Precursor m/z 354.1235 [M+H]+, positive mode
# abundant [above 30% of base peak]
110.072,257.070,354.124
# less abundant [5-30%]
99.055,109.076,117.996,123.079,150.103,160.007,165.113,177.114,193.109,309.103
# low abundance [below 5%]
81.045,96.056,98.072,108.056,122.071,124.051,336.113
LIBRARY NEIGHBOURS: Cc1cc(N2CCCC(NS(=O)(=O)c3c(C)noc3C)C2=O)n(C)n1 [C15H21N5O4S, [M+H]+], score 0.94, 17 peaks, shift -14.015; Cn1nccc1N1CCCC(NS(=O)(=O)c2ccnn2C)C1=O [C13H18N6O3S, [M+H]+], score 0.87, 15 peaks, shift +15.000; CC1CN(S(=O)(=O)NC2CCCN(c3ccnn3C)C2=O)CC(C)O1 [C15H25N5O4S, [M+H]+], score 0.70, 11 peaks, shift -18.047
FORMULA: C14H19N5O4S
PRECURSOR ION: C14H20N5O4S+
FRAGMENTS: 309.103 C13H17N4O3S+, 257.070 C9H13N4O3S+, 193.109 C9H13N4O+, 165.113 C8H13N4+, 160.007 C5H6NO3S+, 150.103 C8H12N3+, 117.996 C3H4NO2S+, 110.072 C5H8N3+
SMILES: Cc1noc(C)c1S(=O)(=O)NC1CCCN(c2ccnn2C)C1=O
NAME: 3,5-dimethyl-N-[1-(1-methyl-1H-pyrazol-5-yl)-2-oxopiperidin-3-yl]-1,2-oxazole-4-sulfonamide
INSTRUMENT: Bruker timsTOF Pro 2
COLLISION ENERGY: 20/40/60 eV combined
CCS: 180.3
